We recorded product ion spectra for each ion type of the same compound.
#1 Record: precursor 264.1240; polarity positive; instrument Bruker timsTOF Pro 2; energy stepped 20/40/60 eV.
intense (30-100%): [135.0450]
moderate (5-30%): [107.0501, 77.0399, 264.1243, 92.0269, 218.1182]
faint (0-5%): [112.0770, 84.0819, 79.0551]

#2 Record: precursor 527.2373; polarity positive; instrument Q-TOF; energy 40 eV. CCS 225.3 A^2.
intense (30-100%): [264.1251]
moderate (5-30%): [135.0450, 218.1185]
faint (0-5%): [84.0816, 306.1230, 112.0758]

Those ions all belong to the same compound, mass 263.1167 from 264.1240 as [M+H]+, 263.1150 from 527.2373 as [2M+H]+.
{"formula": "C14H17NO4", "fragments": "from the [2M+H]+ precursor, 264.1251 C14H18NO4+, 218.1185 C13H16NO2+, 135.0450 C8H7O2+, 112.0758 C6H10NO+, 84.0816 C5H10N+", "smiles": "O(C)c1cccc(C(=O)N2CCC(C)(C(=O)O)C2)c1"}
